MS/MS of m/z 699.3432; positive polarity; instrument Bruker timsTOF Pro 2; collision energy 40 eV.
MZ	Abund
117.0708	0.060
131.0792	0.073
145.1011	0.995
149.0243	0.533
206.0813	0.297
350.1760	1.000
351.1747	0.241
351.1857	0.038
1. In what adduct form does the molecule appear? [2M+H]+
2. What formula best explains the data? C22H23NO3
3. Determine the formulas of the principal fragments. 350.1760 C22H24NO3+; 206.0813 C11H12NO3+; 149.0243 C8H5O3+; 145.1011 C11H13+; 117.0708 C9H9+
4. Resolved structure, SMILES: OC(=O)c1ccc(C(=O)N(C2CC2)C2CC(c3ccccc3C)C2)cc1
